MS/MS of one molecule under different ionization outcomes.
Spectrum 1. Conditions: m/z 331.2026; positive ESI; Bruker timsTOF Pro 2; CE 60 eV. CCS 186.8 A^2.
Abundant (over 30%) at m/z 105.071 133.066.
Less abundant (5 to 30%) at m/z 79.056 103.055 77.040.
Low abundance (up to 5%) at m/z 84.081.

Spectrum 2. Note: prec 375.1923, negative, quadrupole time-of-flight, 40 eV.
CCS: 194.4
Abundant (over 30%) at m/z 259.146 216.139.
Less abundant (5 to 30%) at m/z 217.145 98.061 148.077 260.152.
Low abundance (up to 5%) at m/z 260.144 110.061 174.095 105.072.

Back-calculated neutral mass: 330.1953 from 331.2026 as [M+H]+, 330.1941 from 375.1923 as [M+HCOO]-.
FORMULA: C19H26N2O3
FRAGMENTS: from the [M+HCOO]- precursor, 259.146 C15H19N2O2-; 216.139 C14H18NO-; 148.077 C9H10NO-; 98.061 C5H8NO-
SMILES: Cc1cc(C)cc(C(=O)N2CCCC(C(=O)NC3CC(O)C3)C2)c1
